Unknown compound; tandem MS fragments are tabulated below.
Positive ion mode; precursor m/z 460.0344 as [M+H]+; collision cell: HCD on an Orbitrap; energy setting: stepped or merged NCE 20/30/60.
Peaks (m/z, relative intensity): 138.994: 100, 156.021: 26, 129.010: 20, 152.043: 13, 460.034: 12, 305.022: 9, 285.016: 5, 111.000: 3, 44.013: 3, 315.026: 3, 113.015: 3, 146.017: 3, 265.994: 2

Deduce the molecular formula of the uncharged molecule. C18H11Cl2F4N5O
Q: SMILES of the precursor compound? O=C(NC(=Nc1cc(C(F)(F)F)[nH]n1)Nc1cc(F)cc(Cl)c1)c1cccc(Cl)c1
Chemical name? Parimifasor
